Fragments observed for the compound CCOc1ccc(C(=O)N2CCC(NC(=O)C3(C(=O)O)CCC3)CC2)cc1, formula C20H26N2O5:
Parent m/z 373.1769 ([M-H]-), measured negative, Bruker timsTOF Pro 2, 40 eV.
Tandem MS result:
DOMINANT (> 30 %):
97.0653 [C6H9O-]; 98.0607 [C5H8NO-]; 152.1081 [C9H14NO-]; 164.0714 [C9H10NO2-]; 329.1864 [C19H25N2O3-]
INTERMEDIATE (5–30 %):
111.0818; 124.0773 [C7H10NO-]; 301.1548 [C17H21N2O3-]
